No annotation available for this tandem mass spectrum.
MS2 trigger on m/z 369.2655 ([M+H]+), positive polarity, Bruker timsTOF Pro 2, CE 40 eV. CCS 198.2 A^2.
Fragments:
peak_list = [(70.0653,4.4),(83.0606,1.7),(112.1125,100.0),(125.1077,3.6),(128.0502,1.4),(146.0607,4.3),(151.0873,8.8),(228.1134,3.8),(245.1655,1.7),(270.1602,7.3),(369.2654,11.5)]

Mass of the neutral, [M+H]+ basis: 369.2655 - 1.0073 = 368.2582 Da
Only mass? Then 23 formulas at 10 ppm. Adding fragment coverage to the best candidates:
C14H34ClFN8 +0.9 ppm, 94%
C22H32N4O +1.7 ppm, 100%
C12H30F2N10O +2.7 ppm, 89%
C17H32F4N4 +5.2 ppm, 89%
C15H29FN10 +5.9 ppm, 89%
With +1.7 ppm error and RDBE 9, C22H32N4O fits the fragments better than the alternatives.
Fragment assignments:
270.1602 C16H20N3O+, loss of C6H13N
228.1134 C13H14N3O+, loss of C9H19N
151.0873 C8H11N2O+, loss of C14H22N2
146.0607 C9H8NO+, loss of C13H25N3
125.1077 C7H13N2+, loss of C15H20N2O
112.1125 C7H14N+, loss of C15H19N3O
70.0653 C4H8N+, loss of C18H25N3O
Top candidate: 1-methyl-N-{3-[2-(4-methylpiperidin-1-yl)ethyl]phenyl}-3-(propan-2-yl)-1H-pyrazole-5-carboxamide, C22H32N4O, SMILES CC1CCN(CCc2cccc(NC(=O)c3cc(C(C)C)nn3C)c2)CC1
